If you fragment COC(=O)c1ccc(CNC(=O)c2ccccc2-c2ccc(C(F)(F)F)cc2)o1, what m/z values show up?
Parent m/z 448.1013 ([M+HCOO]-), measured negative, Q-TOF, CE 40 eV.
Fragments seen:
125.0241=79
168.0807=178
201.0486=103
221.0590=999
247.0370=175
248.0450=64
249.0553=247
402.0966=213
CCS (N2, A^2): 202.4
